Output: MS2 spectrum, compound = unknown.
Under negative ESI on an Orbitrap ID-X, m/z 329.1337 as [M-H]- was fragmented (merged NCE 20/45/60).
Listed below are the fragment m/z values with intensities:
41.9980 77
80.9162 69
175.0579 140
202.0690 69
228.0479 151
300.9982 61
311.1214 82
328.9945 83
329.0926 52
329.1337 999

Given [M-H]-, one obtains M = 329.1337 + 1.0073 = 330.1410 Da.
Of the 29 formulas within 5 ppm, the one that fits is C18H22N2O2S (+2.4 ppm, RDBE 9).
Fragment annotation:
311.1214 C18H19N2OS-, loss of water (H2O)
228.0479 C13H10NOS-, loss of C5H11NO
202.0690 C12H12NS-, loss of C6H9NO2
41.9980 CNO-, loss of C17H21NOS; cyanate
Assign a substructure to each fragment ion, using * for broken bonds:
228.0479 *c1sc(Cc2ccccc2)c(C)c1C(N)=O
202.0690 *Nc1sc(Cc2ccccc2)c(C)c1*
The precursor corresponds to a C18H22N2O2S species with structure C(c1ccccc1)c1sc(NC(=O)C(C)(C)C)c(C(N)=O)c1C.
